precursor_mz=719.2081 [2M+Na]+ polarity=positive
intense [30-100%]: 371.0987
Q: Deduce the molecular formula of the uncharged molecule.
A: C18H15F3N2O2
Q: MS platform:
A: Bruker timsTOF Pro 2
Q: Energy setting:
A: 60 eV
Q: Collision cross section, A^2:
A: 246.2
